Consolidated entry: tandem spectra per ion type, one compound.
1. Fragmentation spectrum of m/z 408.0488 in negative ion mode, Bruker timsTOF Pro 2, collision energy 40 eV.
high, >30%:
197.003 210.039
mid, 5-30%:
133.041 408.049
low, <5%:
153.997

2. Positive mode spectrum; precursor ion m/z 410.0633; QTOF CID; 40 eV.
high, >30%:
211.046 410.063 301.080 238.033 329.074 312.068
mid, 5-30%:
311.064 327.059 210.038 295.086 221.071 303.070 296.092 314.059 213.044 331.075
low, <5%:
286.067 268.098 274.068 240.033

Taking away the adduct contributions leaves 409.0561 from 408.0488 as [M-H]-; 409.0560 from 410.0633 as [M+H]+.
Formula: C20H15N3O3S2
Fragments: from the [M+H]+ precursor, 329.074 C20H13N2OS+; 327.059 C20H11N2OS+; 311.064 C20H11N2S+; 301.080 C19H13N2S+; 238.033 C14H8NOS+
Smiles: NS(=O)(=O)c1cccc(NC(=O)c2cc(-c3cccs3)nc3ccccc23)c1
